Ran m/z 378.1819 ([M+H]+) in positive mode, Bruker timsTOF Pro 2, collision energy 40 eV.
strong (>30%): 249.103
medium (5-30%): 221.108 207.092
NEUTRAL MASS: 377.1739
FORMULA: C22H23N3O3
FRAGMENTS: 249.103 C16H13N2O+, 221.108 C15H13N2+, 207.092 C14H11N2+
GROUPS: carboxylic acid, amide, benzene ring, pyrrolidine, imidazole
SMILES: C1(C)(C(=O)O)CCN(C(=O)CCc2nc3ccccc3n2-c2ccccc2)C1
